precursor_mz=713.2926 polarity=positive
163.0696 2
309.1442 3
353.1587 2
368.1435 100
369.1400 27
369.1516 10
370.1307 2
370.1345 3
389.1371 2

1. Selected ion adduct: [2M+Na]+
2. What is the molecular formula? C18H23N3O2S
3. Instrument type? Bruker timsTOF Pro 2
4. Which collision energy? 60 eV
5. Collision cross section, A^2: 270.8
